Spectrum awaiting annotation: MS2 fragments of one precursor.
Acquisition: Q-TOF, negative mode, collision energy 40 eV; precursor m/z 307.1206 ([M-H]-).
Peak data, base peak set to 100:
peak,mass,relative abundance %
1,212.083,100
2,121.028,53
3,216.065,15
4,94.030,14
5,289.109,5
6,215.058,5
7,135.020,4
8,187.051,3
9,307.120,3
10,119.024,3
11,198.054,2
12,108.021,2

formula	C17H16N4O2
name	6-hydroxy-N-[3-(2-phenylethyl)-1H-pyrazol-5-yl]pyridine-3-carboxamide
smiles	O=C(Nc1cc(CCc2ccccc2)n[nH]1)c1ccc(O)nc1
